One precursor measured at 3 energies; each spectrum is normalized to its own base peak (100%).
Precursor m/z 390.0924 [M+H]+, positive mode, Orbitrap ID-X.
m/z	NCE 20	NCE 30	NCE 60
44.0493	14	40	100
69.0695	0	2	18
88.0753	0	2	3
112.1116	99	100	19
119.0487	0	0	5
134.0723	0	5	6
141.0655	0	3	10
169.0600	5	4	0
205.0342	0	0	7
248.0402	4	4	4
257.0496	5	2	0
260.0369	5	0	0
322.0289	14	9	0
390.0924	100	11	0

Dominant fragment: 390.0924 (C16H25INO2+) at low energy, 44.0493 (C2H6N+) at high energy.
1. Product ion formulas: 322.0289 C11H17INO2+, 112.1116 C7H14N+, 69.0695 C5H9+, 44.0493 C2H6N+
2. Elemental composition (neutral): C16H24INO2
3. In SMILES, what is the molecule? Cc1ccc(OCCOCCNC2CCCC2)c(I)c1
4. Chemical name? N-cyclopentyl-N-{2-[2-(2-iodo-4-methylphenoxy)ethoxy]ethyl}amine
